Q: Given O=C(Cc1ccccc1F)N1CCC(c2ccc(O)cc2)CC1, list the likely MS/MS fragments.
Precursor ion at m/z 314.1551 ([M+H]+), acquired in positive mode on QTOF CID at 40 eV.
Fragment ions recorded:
| n | M/Z | rel_int | assignment |
| --- | --- | --- | --- |
| 1 | 314.1546 | 10 | C19H21FNO2+ |
| 2 | 178.1232 | 34 | C11H16NO+ |
| 3 | 176.0712 | 4 | C10H10NO2+ |
| 4 | 166.0661 | 3 | C9H9FNO+ |
| 5 | 161.0962 | 7 | C11H13O+ |
| 6 | 147.0797 | 2 | C10H11O+ |
| 7 | 146.0727 | 4 | C10H10O+ |
| 8 | 133.0650 | 7 | C9H9O+ |
| 9 | 121.0650 | 3 | C8H9O+ |
| 10 | 119.0493 | 3 | C8H7O+ |
| 11 | 109.0451 | 100 | C7H6F+ |
| 12 | 107.0494 | 12 | C7H7O+ |
| 13 | 105.0704 | 3 | C8H9+ |
| 14 | 91.0542 | 2 | C7H7+ |
| 15 | 84.0807 | 59 | C5H10N+ |
| 16 | 83.0290 | 2 |  |
Collision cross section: 177.2
